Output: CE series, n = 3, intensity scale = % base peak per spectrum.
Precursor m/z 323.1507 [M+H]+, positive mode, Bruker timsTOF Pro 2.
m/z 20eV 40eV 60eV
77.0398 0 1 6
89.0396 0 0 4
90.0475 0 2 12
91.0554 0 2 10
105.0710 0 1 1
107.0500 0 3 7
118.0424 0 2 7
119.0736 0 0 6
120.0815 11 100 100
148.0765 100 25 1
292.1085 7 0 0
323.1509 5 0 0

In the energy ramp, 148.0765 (C9H10NO+) starts as the base peak and 120.0815 (C8H10N+) ends as it.
FRAGMENTS	148.0765 C9H10NO+; 120.0815 C8H10N+; 90.0475 C7H6+
FORMULA	C18H18N4O2
SMILES	CNC(=O)c1ccc(CN(C)c2nc(-c3ccccc3)no2)cc1
